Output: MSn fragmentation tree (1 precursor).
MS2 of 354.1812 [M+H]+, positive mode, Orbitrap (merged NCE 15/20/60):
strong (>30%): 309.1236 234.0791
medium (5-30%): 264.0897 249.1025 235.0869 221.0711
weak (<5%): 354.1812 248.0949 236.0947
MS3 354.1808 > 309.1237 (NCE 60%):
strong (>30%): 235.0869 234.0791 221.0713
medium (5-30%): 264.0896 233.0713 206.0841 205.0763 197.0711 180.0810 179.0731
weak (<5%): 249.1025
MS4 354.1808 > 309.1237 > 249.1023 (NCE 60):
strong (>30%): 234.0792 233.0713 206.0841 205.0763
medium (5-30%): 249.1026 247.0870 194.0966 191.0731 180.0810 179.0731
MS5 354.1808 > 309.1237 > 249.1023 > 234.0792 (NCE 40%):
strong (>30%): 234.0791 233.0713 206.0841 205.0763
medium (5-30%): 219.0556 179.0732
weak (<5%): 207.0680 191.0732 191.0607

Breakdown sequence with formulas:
C20H24N3O3+ -(C2H7N)-> C18H17N2O3+ -(C2H4O2)-> C16H13N2O+ -(CH3)-> C15H10N2O+
Write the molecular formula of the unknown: C20H23N3O3. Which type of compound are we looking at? Phenylpyridines. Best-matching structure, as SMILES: COc1cc(-c2cn(C)c(=O)c3cnccc23)cc(OC)c1CN(C)C.
